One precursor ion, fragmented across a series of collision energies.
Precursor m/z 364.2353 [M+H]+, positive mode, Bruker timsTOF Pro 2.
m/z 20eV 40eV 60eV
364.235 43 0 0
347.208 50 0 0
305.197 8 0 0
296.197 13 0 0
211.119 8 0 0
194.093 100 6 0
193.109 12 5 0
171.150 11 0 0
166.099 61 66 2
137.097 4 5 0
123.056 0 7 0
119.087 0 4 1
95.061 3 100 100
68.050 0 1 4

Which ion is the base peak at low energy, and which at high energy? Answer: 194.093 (C9H12N3O2+) and 95.061 (C5H7N2+), respectively.
{"formula": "C18H29N5O3", "smiles": "n1cccn1C(C)C(=O)N(C)CC(=O)NC(CC(N)=O)C1CCCCC1"}
